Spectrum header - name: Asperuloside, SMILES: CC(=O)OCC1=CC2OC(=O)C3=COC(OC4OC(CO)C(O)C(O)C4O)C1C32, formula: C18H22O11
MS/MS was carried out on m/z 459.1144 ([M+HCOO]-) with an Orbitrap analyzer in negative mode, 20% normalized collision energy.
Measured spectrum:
Big peaks, > 30 %: [147.0451 [C9H7O2-] / 44.9980 [CHO2-] / 413.1063 [C18H21O11-]]
Mid-size peaks, 5–30 %: [191.0346 [C10H7O4-] / 251.0550 [C12H11O6-] / 233.0445 [C12H9O5-] / 59.0137 [C2H3O2-]]
Small peaks, ≤ 5 %: [459.1119 / 189.0553 [C11H9O3-] / 89.0243 [C3H5O3-] / 179.0559 [C6H11O6-]]
